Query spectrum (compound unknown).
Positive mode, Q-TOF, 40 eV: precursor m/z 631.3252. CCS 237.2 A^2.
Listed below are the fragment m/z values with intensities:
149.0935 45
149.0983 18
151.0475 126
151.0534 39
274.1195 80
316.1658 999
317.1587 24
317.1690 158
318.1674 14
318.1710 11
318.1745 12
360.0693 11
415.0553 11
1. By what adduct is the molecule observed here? [2M+H]+
2. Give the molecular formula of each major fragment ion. 316.1658 C17H22N3O3+; 274.1195 C14H16N3O3+
3. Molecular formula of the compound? C17H21N3O3
4. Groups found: urea, benzene ring, pyridine
5. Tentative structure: CC(C)Oc1cccc(CNC(=O)Nc2ccc(=O)n(C)c2)c1
